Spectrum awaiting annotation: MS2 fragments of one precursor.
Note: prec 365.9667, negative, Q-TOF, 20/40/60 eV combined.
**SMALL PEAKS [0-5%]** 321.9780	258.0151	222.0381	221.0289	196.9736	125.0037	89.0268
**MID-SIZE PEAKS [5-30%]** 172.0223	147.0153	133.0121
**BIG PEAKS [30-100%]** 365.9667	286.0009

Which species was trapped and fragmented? [M-H]-. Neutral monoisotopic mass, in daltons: 366.9740. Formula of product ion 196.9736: C8H5O2S2-. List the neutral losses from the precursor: CO2 (carbon dioxide) to 321.9780. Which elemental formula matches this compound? C15H10ClNO4S2. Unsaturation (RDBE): 11. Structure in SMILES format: O=C(O)c1ccc(NS(=O)(=O)c2csc3ccccc23)cc1Cl. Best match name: 4-(1-benzothiophene-3-sulfonamido)-2-chlorobenzoic acid.
